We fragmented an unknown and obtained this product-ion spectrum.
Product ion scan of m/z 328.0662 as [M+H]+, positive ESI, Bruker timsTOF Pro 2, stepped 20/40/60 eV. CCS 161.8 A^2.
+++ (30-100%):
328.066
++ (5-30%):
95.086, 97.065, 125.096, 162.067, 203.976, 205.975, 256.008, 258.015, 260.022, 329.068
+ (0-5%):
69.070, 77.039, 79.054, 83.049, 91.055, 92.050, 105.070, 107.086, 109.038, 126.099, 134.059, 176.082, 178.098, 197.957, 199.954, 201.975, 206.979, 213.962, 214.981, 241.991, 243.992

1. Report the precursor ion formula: C13H19BrN3O2+
2. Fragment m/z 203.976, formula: C5H7BrN3O+
3. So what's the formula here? C13H18BrN3O2
4. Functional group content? aniline nitrogen; aryl bromide
5. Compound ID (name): 4-bromo-5-({7,7-dimethyl-2-oxabicyclo[3.2.0]heptan-6-yl}amino)-2-methyl-2,3-dihydropyridazin-3-one
6. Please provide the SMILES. Cn1ncc(NC2C3CCOC3C2(C)C)c(Br)c1=O
